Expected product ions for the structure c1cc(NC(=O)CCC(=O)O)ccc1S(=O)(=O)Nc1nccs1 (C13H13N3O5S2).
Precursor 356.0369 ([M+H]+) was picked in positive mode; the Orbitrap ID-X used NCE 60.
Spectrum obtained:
strong (>30%): 55.0175 [C3H3O+] 65.0382 92.0491 [C6H6N+] 100.0086 [C3H4N2S+] 108.0440 110.0597 146.0597 [C9H8NO+]
medium (5-30%): 93.0331 101.0163 [C3H5N2S+] 101.0231 [C4H5O3+] 118.0647 [C8H8N+] 132.0441 [C8H6NO+]
